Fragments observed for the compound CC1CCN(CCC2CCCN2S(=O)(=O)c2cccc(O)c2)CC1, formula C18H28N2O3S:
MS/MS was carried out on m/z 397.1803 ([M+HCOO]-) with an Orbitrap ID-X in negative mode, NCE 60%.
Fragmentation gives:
> 30 %	92.0264 [C6H4O-] 155.9887 [C6H4O3S-]
5–30 %	108.0214 351.1748 [C18H27N2O3S-] 95.0136 109.0293 82.0057 64.9699 [HO2S-]
≤ 5 %	63.9620 [O2S-] 156.9962 [C6H5O3S-] 93.0343 [C6H5O-]
